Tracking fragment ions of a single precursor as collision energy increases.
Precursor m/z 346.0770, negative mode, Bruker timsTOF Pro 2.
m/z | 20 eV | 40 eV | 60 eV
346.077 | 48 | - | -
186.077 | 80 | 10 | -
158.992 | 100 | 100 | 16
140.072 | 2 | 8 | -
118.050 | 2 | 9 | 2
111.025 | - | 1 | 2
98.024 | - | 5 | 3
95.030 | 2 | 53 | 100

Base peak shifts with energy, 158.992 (C6H4FO2S-) first, then 95.030 (C6H4F-) at the top of the ramp.
Adduct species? [M-H]-
What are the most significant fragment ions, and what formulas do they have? 186.077 C8H12NO4-, 158.992 C6H4FO2S-, 95.030 C6H4F-
What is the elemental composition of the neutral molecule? C14H18FNO6S
Structure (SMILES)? CC(CC(=O)NCC(C)(O)C(=O)O)S(=O)(=O)c1ccc(F)cc1
Name: 3-[3-(4-fluorobenzenesulfonyl)butanamido]-2-hydroxy-2-methylpropanoic acid
